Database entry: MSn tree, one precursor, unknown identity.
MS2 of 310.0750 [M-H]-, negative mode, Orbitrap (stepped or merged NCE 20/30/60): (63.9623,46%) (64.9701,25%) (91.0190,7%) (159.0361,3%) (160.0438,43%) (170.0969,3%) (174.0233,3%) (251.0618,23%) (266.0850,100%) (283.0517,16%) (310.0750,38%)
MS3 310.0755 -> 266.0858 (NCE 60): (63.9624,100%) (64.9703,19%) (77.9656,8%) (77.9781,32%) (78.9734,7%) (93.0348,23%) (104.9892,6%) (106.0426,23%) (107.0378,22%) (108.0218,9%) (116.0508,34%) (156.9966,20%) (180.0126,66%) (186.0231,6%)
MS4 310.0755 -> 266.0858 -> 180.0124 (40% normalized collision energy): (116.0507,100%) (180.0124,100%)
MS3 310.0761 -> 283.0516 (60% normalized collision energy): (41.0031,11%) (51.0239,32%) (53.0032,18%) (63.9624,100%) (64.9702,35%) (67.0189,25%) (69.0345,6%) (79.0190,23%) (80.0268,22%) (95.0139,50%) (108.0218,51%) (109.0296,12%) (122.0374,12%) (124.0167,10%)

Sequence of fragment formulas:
C14H16NO5S- -(CO2)-> C13H16NO3S- -(C5H10O)-> C8H6NO2S-
C14H16NO5S- -(C2H3)-> C12H13NO5S-
1. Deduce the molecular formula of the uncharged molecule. C14H17NO5S
2. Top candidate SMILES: COc1cc(C(=O)O)ccc1S(=O)(=O)NC1CC=CCC1
